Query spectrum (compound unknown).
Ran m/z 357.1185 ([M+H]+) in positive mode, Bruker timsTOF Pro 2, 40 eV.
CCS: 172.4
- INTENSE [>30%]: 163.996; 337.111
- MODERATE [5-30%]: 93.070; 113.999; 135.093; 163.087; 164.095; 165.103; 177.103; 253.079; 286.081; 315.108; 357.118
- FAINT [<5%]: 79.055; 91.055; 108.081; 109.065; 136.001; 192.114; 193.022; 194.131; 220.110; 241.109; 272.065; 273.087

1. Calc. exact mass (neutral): 356.1096
2. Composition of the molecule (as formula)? C15H15F3N4O3
3. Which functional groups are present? amide, pyrrolidine, trifluoromethyl
4. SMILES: Cc1nnc(C23CCCC2CN(C(=O)c2ncoc2C(F)(F)F)C3)o1
